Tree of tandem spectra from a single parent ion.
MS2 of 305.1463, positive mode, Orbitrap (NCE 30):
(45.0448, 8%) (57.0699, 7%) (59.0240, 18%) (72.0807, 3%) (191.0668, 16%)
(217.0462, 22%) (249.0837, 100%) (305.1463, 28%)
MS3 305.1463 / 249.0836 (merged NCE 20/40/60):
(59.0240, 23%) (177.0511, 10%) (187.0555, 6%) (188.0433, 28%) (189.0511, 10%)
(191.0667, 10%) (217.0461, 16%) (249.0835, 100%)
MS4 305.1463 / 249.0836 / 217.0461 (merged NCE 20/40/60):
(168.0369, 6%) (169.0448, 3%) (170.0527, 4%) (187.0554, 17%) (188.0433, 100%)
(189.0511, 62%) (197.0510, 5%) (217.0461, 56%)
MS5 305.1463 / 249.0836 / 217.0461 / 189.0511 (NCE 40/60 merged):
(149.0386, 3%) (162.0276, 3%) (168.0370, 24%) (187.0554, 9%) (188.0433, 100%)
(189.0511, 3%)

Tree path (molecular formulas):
C17H19F2N2O+, minus C4H8 gives C13H11F2N2O+, minus H4N2 gives C13H7F2O+, minus CO gives C12H7F2+
Selected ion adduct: [M+H]+
Composition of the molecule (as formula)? C17H18F2N2O
Elucidated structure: CCCCNNC(=O)c1ccc(-c2cccc(F)c2F)cc1
